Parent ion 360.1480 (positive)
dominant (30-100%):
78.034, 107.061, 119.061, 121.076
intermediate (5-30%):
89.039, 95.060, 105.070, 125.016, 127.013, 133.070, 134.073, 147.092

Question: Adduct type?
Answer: [M+H]+
Question: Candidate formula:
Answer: C19H22ClN3O2
Question: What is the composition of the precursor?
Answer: C19H23ClN3O2+
Question: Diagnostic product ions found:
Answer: 125.016 = chlorobenzyl
Question: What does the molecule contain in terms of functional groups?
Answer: amide, benzene ring, pyridine, piperazine, aryl chloride
Question: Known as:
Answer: 2-(2-chloro-5-methylphenoxy)-1-[4-(pyridin-2-yl)piperazin-1-yl]propan-1-one
Question: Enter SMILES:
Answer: Cc1ccc(Cl)c(OC(C)C(=O)N2CCN(c3ccccn3)CC2)c1
Question: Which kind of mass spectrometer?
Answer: Bruker timsTOF Pro 2
Question: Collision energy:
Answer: 60 eV
Question: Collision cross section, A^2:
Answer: 177.5
